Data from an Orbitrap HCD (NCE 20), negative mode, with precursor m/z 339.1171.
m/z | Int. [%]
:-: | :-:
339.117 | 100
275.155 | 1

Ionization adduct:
[M-H]-
Which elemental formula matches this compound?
C19H20N2O2S
SMILES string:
Cc1cc(C)c(C)c(S(=O)(=O)Nc2cnc3ccccc3c2)c1C
